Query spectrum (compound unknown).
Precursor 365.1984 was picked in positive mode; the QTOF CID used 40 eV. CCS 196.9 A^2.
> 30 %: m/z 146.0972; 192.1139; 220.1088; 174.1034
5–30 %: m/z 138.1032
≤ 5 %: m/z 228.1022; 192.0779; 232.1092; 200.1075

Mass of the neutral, [M+H]+ basis: 365.1984 - 1.0073 = 364.1911 Da
formula_candidates=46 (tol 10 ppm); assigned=C21H24N4O2; error=+3.3 ppm; rdbe=12
Which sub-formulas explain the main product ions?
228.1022 C14H14NO2+, loss of C7H11N3
220.1088 C11H14N3O2+, loss of C10H11N
192.1139 C10H14N3O+, loss of C11H11NO
192.0779 C9H10N3O2+, loss of C12H15N
174.1034 C10H12N3+, loss of C11H13NO2
146.0972 C10H12N+, loss of C11H13N3O2
138.1032 C7H12N3+, loss of C14H13NO2
Output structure c1(N2CC(C(=O)Nc3[nH]nc(C4CC4)c3C)CC2=O)ccc2c(c1)CCC2, formula C21H24N4O2.
